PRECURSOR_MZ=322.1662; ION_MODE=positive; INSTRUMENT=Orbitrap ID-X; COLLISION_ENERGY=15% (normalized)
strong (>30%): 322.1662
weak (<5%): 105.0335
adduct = [M+H]+
candidate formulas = C18H19N5O (-0.1 ppm), C14H24FNO6 (+0.5 ppm), C10H23N7O3S (+1.9 ppm), C15H20FN5O2 (-3.7 ppm), C13H19F4N5 (+3.9 ppm); 13 CHNOPSFCl formulas within 5 ppm
formula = C18H19N5O
precursor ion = C18H20N5O+
fragments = 105.0335 C7H5O+
diagnostic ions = 105.0335 = benzoyl
groups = amide, benzene ring, pyrimidine
smiles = O=C(c1ccccc1)N1CCCN(c2ncnc3[nH]ccc23)CC1
